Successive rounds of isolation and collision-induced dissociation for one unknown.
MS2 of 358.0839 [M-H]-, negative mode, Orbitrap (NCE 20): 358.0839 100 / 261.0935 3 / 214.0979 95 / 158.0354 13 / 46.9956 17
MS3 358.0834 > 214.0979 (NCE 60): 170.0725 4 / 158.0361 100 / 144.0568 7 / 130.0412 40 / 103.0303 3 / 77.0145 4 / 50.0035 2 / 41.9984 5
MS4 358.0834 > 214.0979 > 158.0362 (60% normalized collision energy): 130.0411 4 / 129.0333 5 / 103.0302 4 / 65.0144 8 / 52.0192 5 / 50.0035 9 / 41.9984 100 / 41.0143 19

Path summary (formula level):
C15H15F3N3O2S- -(C3H3F3OS)-> C12H12N3O- -(C4H8)-> C8H4N3O-
1. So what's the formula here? C15H16F3N3O2S
2. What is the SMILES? CSCC(C)(C)C(=O)Nc1ccc(-c2noc(C(F)(F)F)n2)cc1
